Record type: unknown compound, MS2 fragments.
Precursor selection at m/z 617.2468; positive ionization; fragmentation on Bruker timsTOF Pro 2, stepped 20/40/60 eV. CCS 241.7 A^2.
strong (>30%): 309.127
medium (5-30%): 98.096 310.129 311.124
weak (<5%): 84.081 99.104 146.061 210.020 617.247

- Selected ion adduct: [2M+H]+
- Exact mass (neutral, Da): 308.1195
- Which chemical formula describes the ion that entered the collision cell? C30H41N4O6S2+
- Main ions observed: 309.127 C15H21N2O3S+, 146.061 C9H8NO+, 98.096 C6H12N+
- From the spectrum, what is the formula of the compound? C15H20N2O3S
- Predicted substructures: lactam, sulfonamide, benzene ring, piperidine
- Structure, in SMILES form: C1CN(S(=O)(=O)c2ccc3c(c2)C(=O)NCC3)CCC1C
